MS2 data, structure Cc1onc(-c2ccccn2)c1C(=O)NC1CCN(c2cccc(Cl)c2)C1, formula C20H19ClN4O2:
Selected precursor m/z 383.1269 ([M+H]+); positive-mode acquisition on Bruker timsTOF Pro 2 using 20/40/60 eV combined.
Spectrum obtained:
{78.0353, 11} = C5H4N+
{111.0007, 5} = C6H4Cl+
{117.0472, 10}
{138.0114, 7} = C7H5ClN+
{145.0405, 34} = C8H5N2O+
{180.0584, 24} = C10H11ClN+
{187.0512, 72}
{383.1287, 100} = C20H20ClN4O2+
